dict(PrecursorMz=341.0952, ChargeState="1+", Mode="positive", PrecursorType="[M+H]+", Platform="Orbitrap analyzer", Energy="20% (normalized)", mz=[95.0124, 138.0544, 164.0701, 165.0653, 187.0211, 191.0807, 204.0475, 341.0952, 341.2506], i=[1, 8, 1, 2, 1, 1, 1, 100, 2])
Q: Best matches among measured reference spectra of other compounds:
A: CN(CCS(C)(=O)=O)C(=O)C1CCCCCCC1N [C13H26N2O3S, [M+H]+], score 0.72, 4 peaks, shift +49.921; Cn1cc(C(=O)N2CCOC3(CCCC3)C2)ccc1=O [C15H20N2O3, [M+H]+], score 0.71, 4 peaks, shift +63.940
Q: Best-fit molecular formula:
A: C18H16N2O3S
Q: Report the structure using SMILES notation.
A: O=C(c1ccco1)N1CCN(c2csc3ccccc3c2=O)CC1
